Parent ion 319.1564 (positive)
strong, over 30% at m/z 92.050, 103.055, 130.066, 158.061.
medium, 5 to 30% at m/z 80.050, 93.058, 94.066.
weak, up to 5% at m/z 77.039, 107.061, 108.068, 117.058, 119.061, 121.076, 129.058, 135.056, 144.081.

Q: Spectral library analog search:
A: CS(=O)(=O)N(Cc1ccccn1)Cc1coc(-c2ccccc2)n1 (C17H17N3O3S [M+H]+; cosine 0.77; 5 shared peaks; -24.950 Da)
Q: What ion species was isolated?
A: [M+H]+
Q: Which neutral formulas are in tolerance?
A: C12H24F2O7 (+0.4 ppm), C11H20ClFN8 (+2.4 ppm), C19H18N4O (+3.3 ppm), C9H24F2N6S2 (+6.1 ppm); 38 CHNOPSFCl formulas within 10 ppm
Q: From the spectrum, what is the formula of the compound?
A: C19H18N4O
Q: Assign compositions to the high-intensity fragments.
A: 158.061 C10H8NO+; 130.066 C9H8N+; 121.076 C7H9N2+; 94.066 C6H8N+; 93.058 C6H7N+; 92.050 C6H6N+; 80.050 C5H6N+; 77.039 C6H5+
Q: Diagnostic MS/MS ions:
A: 77.039 = phenyl
Q: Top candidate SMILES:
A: N#CCCN(Cc1cccnc1)C(=O)c1cc2ccc(C)cc2[nH]1
Q: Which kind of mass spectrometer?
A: Bruker timsTOF Pro 2
Q: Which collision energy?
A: 60 eV
Q: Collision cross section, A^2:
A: 181.8
